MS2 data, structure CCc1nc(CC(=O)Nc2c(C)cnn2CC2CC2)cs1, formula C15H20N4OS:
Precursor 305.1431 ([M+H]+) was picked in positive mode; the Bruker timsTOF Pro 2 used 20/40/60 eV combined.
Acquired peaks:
mz:305.1437 int:787; mz:251.0967 int:614; mz:233.0862 int:592; mz:208.0796 int:142; mz:178.0979 int:311; mz:154.0326 int:297; mz:152.1188 int:546; mz:136.0511 int:72; mz:126.0376 int:999; mz:110.0719 int:134; mz:98.0719 int:917; mz:70.9958 int:210
Ion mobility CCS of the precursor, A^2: 174.3
